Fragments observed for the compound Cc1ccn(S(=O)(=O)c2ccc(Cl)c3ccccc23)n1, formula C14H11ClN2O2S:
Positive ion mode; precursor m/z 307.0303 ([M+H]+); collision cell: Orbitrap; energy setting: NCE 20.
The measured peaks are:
strong (>30%): 189.021 224.977
medium (5-30%): 177.010 179.025 307.030
